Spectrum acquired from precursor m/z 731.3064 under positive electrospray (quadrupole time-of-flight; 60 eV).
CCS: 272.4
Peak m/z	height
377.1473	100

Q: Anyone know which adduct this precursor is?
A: [2M+Na]+
Q: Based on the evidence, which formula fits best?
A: C20H22N2O4
Q: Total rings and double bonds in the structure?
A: 11
